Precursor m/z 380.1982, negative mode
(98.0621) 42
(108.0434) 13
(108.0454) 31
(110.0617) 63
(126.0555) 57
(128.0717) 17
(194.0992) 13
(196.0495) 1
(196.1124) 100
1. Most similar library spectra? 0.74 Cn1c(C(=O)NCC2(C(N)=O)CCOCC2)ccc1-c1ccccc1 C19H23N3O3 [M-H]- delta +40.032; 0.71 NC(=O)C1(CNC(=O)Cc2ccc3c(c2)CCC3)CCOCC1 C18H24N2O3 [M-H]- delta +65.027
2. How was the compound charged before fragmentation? [M-H]-
3. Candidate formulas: C22H27N3O3 (+0.6 ppm), C19H28FN3O4 (-2.4 ppm), C17H33F2N3S2 (-7.7 ppm); 50 CHNOPSFCl formulas within 10 ppm
4. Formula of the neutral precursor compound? C22H27N3O3
5. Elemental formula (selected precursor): C22H26N3O3-
6. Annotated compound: N-[(4-carbamoyloxan-4-yl)methyl]-7-methyl-1,2,3,4-tetrahydroacridine-9-carboxamide
7. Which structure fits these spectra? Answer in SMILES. Cc1ccc2nc3c(c(C(=O)NCC4(C(N)=O)CCOCC4)c2c1)CCCC3
8. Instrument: Bruker timsTOF Pro 2
9. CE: 60 eV
10. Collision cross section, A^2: 197.4
